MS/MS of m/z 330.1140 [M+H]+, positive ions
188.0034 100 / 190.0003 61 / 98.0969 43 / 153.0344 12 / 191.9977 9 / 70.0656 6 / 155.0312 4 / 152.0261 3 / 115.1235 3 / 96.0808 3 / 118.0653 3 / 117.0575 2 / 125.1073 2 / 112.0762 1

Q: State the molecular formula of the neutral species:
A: C15H21Cl2N3O
Q: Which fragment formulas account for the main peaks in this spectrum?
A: 188.0034 C8H8Cl2N+, 98.0969 C6H12N+, 70.0656 C4H8N+
Q: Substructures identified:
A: amide; tertiary amine; aniline nitrogen; benzene ring; piperidine; aryl chloride
Q: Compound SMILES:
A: CC(Nc1ccc(Cl)cc1Cl)C(=O)NC1CCN(C)CC1
Q: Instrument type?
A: Bruker timsTOF Pro 2
Q: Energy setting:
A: 40 eV
Q: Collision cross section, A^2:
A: 179.5
